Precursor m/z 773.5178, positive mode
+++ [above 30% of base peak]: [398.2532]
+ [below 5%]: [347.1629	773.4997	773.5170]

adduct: [2M+Na]+
formula: C20H33N5O2
instrument: Bruker timsTOF Pro 2
collision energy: 20 eV
ccs: 267.3
